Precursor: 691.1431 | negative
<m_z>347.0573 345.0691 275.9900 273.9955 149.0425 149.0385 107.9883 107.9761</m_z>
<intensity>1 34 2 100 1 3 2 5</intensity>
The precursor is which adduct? [2M-H]-. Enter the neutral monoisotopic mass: 346.0754. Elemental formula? C14H19ClN2O4S. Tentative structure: O=C(O)C(CNS(=O)(=O)N1CCCC1)Cc1cccc(Cl)c1. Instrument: Bruker timsTOF Pro 2. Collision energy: 40 eV. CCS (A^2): 248.1.
